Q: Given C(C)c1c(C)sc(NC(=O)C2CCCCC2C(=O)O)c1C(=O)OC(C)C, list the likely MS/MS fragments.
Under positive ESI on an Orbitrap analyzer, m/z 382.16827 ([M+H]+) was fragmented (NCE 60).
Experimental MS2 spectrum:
168.04788 100 C8H10NOS+
81.06975 64 C6H9+
194.02718 10 C9H8NO2S+
109.06470 9 C7H9O+
276.10580 5 C15H18NO2S+
140.05285 5 C7H10NS+
150.03721 4 C8H8NS+
79.05410 3 C6H7+
142.06852 3 C7H12NS+
304.10046 3 C16H18NO3S+
123.02619 3 C7H7S+
107.07286 3 C7H9N+
186.05841 2 C8H12NO2S+
222.05866 2 C11H12NO2S+
